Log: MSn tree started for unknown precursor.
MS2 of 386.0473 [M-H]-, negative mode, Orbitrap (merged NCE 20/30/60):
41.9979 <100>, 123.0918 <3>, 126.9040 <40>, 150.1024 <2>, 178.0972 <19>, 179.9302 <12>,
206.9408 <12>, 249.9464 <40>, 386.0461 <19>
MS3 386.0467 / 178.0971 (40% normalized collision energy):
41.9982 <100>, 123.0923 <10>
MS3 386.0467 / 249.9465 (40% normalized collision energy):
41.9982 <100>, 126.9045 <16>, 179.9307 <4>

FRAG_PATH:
C13H17IN5O-, minus C8H12N2 gives C5H5IN3O-
1. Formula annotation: C13H18IN5O
2. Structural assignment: Cn1ncc(I)c1C(=O)NCc1cc(C(C)(C)C)n[nH]1
